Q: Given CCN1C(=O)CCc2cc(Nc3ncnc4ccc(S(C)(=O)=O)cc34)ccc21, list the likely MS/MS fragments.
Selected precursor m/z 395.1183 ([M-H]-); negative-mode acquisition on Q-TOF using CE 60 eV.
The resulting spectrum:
strong (>30%): 337.0760 287.0930 259.0983 286.0857 258.0906 315.1241 260.1058
medium (5-30%): 285.0782
Collision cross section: 203.4
